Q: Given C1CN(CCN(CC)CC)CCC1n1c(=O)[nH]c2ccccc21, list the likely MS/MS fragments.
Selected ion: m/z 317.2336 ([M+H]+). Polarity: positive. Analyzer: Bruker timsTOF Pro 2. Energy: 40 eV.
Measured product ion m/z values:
peak_mz | rel. int.
----- | -----
100.113 | 100
110.097 | 18
173.072 | 67
187.088 | 35
201.103 | 83
244.145 | 84
Collision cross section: 173.6
